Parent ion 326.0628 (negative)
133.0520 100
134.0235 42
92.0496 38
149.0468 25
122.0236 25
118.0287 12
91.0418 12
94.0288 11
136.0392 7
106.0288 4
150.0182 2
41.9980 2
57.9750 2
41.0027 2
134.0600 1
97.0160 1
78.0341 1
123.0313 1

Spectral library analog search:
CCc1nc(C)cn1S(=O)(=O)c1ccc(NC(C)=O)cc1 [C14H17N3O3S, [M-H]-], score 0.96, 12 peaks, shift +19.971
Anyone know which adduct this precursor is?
[M-H]-
Monoisotopic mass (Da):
327.0711
What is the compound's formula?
C13H17N3O3S2
MS2 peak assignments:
133.0520 C8H7NO-, 118.0287 C7H4NO-, 92.0496 C6H6N-, 91.0418 C6H5N-
m/z 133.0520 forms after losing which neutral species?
C5H9N2O2S2
Unsaturation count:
7
Structure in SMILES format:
CCSC1=NCCN1S(=O)(=O)c1ccc(NC(C)=O)cc1
MS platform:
Orbitrap ID-X
Energy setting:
NCE 60%
